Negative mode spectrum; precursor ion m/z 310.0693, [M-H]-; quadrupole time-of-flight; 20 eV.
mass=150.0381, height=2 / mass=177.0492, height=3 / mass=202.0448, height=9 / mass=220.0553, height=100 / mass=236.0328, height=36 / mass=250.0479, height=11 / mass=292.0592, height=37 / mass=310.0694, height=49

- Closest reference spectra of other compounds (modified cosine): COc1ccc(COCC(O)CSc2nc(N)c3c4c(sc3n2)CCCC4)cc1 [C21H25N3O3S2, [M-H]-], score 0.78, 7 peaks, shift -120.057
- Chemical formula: C13H17N3O2S2
- Main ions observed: 292.0592 C13H14N3OS2-, 250.0479 C11H12N3S2-, 236.0328 C10H10N3S2-
- List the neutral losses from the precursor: H2O (water) to 292.0592
- Any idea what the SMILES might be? Nc1nc(SCC(O)CO)nc2sc3c(c12)CCCC3
